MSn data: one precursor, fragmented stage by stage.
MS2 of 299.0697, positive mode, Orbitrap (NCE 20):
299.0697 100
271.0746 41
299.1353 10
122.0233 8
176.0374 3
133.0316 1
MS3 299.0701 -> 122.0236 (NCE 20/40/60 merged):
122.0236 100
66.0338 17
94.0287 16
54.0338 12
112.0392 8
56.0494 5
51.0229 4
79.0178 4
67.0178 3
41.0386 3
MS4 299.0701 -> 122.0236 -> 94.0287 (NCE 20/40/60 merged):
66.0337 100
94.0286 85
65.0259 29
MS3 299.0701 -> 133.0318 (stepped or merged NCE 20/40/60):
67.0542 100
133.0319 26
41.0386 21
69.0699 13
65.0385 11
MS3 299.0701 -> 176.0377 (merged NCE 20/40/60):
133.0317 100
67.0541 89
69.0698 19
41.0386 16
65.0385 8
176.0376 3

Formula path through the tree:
C12H15N2O5S+ -(C6H11NO3S)-> C6H4NO2+ -(CO)-> C5H4NO+
C12H15N2O5S+ -(C7H6N2O3)-> C5H9O2S+
C12H15N2O5S+ -(C6H5NO2)-> C6H10NO3S+
adduct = [M+H]+
formula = C12H14N2O5S
smiles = O=C(NC1CCCS(=O)(=O)C1)c1ccc(C(=O)O)nc1
